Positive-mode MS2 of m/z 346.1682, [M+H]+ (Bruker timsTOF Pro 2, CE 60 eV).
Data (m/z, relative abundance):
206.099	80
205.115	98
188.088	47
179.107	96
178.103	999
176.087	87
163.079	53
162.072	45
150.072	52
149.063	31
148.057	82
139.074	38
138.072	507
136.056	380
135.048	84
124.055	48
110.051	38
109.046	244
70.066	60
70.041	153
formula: C17H20FN5O2
name: N-[1-(4-fluoro-2-methylphenyl)-2-oxopiperidin-3-yl]-3-(1H-1,2,4-triazol-1-yl)propanamide
smiles: Cc1cc(F)ccc1N1CCCC(NC(=O)CCn2cncn2)C1=O
